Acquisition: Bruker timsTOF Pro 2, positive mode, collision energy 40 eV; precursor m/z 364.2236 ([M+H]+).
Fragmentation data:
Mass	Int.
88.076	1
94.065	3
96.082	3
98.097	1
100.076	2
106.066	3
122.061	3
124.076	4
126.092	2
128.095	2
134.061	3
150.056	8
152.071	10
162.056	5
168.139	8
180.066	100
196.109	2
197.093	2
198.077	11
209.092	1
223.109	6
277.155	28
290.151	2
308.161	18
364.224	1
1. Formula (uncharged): C19H29N3O4
2. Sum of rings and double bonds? 7
3. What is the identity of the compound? 4-{4-ethyl-1-[2-(oxan-4-yl)-1,3-oxazole-4-carbonyl]pyrrolidin-3-yl}morpholine
4. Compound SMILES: CCC1CN(C(=O)c2coc(C3CCOCC3)n2)CC1N1CCOCC1
